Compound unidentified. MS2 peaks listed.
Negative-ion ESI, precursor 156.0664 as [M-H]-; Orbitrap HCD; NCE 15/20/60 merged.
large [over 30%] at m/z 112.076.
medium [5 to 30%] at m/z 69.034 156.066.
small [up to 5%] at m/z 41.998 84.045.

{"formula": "C7H11NO3", "smiles": "CNC(=O)C1(C(=O)O)CCC1"}
